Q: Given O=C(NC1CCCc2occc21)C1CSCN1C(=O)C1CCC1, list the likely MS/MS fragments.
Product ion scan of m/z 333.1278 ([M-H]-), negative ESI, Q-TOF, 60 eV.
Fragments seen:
> 30 %: [96.047 98.061 124.078]
5–30 %: [81.034 119.049 142.032 180.051 205.099 222.059 222.066 224.083]
CCS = 178.0
